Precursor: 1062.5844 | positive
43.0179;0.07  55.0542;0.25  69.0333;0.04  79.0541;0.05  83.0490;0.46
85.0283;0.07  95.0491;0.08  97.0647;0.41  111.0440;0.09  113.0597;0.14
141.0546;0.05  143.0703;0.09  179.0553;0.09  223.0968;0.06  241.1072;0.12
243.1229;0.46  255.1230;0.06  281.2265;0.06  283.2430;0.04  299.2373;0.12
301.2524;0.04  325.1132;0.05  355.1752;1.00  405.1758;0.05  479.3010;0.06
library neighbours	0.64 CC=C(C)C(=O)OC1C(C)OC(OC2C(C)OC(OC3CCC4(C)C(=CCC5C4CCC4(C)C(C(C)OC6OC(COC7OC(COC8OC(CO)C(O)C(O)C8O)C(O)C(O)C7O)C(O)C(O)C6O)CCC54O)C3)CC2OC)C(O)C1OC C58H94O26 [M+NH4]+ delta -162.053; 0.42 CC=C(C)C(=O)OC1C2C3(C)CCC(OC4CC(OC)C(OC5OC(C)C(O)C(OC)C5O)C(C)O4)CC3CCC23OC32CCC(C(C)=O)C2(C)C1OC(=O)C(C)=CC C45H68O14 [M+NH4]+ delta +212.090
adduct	[M+NH4]+
neutral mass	1044.5505
formula	C52H84O21
np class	Terpenoids; Steroids
smiles	CC=C(C)C(=O)OC1C(C)OC(OC2C(C)OC(OC3CCC4(C)C(=CCC5C4CCC4(C)C(C(C)OC6OC(COC7OC(CO)C(O)C(O)C7O)C(O)C(O)C6O)CCC54O)C3)CC2OC)C(O)C1OC
name	Hoodigoside O
instrument	Orbitrap ID-X, MSn scans merged into one pseudo-MS2
collision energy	NCE 15/20/40/60 merged
